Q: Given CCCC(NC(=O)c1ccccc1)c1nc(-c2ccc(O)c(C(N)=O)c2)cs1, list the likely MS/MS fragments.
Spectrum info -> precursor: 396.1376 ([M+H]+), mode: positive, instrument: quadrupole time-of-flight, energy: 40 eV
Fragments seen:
HIGH: 258.060
MID: 105.034	216.013	230.064
LOW: 77.040	202.070	246.083
CCS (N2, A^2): 199.3
